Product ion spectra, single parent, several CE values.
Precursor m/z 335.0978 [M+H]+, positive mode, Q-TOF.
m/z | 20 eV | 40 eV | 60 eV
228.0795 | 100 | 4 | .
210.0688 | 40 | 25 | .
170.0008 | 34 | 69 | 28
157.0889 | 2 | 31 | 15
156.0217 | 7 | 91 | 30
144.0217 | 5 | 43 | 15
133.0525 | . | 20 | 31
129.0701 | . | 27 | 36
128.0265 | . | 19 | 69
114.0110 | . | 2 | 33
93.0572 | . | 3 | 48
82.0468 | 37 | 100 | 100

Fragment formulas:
170.0008 C7H5ClNO2+; 129.0701 C10H9+; 128.0265 C6H7ClN+; 114.0110 C5H5ClN+; 82.0468 C2H6F2N+
What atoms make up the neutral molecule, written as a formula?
C14H17ClF2N2O3
Canonical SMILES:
O=C(NCC(F)F)Nc1cc(Cl)ccc1OCC1CCOC1
